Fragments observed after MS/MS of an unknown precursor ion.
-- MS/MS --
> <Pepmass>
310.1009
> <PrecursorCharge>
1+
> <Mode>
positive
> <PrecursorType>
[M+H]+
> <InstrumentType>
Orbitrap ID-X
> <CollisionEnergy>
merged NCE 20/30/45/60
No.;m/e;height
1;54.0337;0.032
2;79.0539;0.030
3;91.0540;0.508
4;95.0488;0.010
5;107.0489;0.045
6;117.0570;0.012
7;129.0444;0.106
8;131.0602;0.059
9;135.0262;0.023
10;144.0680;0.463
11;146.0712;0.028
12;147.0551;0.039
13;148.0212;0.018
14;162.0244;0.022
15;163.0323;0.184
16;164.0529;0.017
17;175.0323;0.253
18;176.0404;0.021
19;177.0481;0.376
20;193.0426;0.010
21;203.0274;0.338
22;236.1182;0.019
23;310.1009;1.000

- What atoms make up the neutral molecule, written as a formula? C17H15N3OS
- Enter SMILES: O=C(CSc1ncnc2ccccc12)NCc1ccccc1
